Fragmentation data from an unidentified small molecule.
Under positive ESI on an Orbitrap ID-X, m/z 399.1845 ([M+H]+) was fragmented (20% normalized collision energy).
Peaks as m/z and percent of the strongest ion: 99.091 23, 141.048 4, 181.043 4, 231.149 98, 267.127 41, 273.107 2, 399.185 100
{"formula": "C21H26N4O2S", "smiles": "c12nc(NC(=O)CN3CCN(C(=O)Cc4ccc(C)cc4)CC3)sc1CCC2"}
